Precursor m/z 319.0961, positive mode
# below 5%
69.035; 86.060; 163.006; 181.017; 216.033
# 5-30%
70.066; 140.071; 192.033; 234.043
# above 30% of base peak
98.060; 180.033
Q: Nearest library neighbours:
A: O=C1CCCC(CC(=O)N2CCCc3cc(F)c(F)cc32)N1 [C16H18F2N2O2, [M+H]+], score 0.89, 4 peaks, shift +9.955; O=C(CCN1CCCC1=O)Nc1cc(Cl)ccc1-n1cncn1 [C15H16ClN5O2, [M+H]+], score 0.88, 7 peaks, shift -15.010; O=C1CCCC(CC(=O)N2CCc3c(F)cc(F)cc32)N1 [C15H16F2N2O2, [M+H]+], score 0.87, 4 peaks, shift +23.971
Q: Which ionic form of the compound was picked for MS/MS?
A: [M+H]+
Q: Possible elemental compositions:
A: C15H15ClN4O2 (+1.5 ppm), C11H21Cl2FN2O3 (-7.9 ppm), C10H17F3N2O4S (+8.5 ppm), C8H20ClN4O5P (+8.9 ppm), C11H11ClN10 (+9.9 ppm); 77 CHNOPSFCl formulas within 10 ppm
Q: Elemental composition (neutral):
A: C15H15ClN4O2
Q: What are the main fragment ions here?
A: 234.043 C11H9ClN3O+; 180.033 C8H7ClN3+; 140.071 C7H10NO2+; 98.060 C5H8NO+; 70.066 C4H8N+
Q: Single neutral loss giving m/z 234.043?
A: C4H7NO
Q: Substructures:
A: amide; lactam; pyridine; aryl chloride
Q: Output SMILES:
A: O=C(CCN1CCCC1=O)Nc1ccc2cc(Cl)cnc2n1
Q: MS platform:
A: Bruker timsTOF Pro 2
Q: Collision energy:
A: 40 eV
Q: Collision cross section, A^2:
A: 171.1
